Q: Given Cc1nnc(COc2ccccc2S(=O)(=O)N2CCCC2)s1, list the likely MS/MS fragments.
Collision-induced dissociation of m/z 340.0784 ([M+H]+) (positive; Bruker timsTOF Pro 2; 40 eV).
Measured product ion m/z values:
High, > 30 %: 113.017
Mid, 5–30 %: 84.081, 177.049, 193.044, 269.006
Low, ≤ 5 %: 70.066, 72.082, 85.011, 105.034, 129.012, 136.022, 203.028, 205.044, 206.050, 207.006, 221.038
